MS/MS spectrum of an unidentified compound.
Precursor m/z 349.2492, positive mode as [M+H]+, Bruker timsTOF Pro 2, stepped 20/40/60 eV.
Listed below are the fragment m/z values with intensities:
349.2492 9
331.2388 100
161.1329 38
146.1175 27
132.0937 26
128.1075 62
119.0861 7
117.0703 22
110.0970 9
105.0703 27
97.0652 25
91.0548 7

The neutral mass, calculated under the [M+H]+ assumption, is 349.2492 - 1.0073 = 348.2419 Da.
Considering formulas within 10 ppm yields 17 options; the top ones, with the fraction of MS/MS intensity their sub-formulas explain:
C20H32N2O3 +1.8 ppm, 100%
C14H33N6O2P +4.8 ppm, 71%
C13H29FN8O2 +6.2 ppm, 71%
C16H28N8O +9.5 ppm, 71%
The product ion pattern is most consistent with C20H32N2O3 (mass error +1.8 ppm, RDBE 6).
Breaking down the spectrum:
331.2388 C20H31N2O2+, loss of water (H2O)
161.1329 C12H17+, loss of C8H16N2O3
146.1175 C7H16NO2+, loss of C13H17NO
132.0937 C10H12+, loss of C10H21N2O3
128.1075 C7H14NO+, loss of C13H19NO2
It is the C20H32N2O3 compound drawn as C(N(C)C(=O)NCc1ccc(C(C)(C)CC)cc1)C1(O)CCOCC1.
